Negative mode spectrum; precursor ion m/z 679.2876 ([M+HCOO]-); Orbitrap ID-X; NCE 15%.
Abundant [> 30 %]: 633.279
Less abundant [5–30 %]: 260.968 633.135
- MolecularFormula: C35H42N2O9
- The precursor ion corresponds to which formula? C36H43N2O11-
- From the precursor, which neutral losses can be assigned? CH2O2 (formic acid from the adduct) to 633.279
- Molecule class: Alkaloids and derivatives > Yohimbine alkaloids
- Compound: rescinnamine
- Best-matching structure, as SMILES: COC(=O)C1C2CC3c4[nH]c5cc(OC)ccc5c4CCN3CC2CC(OC(=O)C=Cc2cc(OC)c(OC)c(OC)c2)C1OC
- Reported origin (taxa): Rauvolfia serpentina, Vinca major, Rauvolfia mannii, Rauvolfia volkensii and others
